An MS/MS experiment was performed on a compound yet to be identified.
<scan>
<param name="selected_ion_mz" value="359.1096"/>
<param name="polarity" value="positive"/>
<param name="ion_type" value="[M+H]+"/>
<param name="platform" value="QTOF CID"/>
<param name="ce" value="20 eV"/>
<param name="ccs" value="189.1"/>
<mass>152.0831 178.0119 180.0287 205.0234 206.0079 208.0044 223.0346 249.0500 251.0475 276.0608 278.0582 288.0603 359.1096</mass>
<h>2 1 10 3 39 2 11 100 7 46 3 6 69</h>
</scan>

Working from [M+H]+: M = 359.1096 - 1.0073 = 358.1023 Da.
Considering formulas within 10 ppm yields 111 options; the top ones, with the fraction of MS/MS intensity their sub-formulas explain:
C13H16F2N6O2S -0.1 ppm, 97%
C15H22N2O4S2 +0.6 ppm, 98%
C15H14N6O5 -0.7 ppm, 99%
C10H15ClN10O3 +1.7 ppm, 96%
C16H15FN6OS +3.1 ppm, 99%
Explained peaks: C16H15FN6OS ties C15H14N6O5. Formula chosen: C16H15FN6OS (+3.1 ppm, RDBE 12).
Working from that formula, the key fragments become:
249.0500 C12H10FN2OS+, loss of C4H6N4
223.0346 C10H8FN2OS+, loss of C6H8N4
206.0079 C10H5FNOS+, loss of C6H11N5
205.0234 C10H6FN2S+, loss of C6H10N4O
180.0287 C9H7FNS+, loss of C7H9N5O
Parts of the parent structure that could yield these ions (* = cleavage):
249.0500 *C(C)NC(=O)c1cnc(-c2ccccc2F)s1
223.0346 *NC(=O)c1cnc(-c2ccccc2F)s1
206.0079 *C(=O)c1cnc(-c2ccccc2F)s1
180.0287 *c1cnc(-c2ccccc2F)s1
Solution: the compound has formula C16H15FN6OS and SMILES CC(NC(=O)c1cnc(-c2ccccc2F)s1)c1nnnn1C1CC1.
